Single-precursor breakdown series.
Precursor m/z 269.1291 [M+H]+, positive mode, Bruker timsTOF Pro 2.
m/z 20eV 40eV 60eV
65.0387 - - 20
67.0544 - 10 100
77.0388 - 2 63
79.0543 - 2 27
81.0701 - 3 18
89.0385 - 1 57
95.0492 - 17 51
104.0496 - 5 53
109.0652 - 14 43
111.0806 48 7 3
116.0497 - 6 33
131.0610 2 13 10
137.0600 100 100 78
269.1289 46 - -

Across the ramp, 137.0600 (C8H9O2+) is the base peak at the low end and 67.0544 (C5H7+) at the high end.
FRAGMENTS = 137.0600 C8H9O2+; 131.0610 C8H7N2+; 116.0497 C8H6N+; 111.0806 C7H11O+; 109.0652 C7H9O+; 104.0496 C7H6N+; 95.0492 C6H7O+; 89.0385 C7H5+
FORMULA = C16H16N2O2
NAME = N-[4-(cyanomethyl)phenyl]-2,4,5-trimethylfuran-3-carboxamide
SMILES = O=C(Nc1ccc(CC#N)cc1)c1c(C)oc(C)c1C
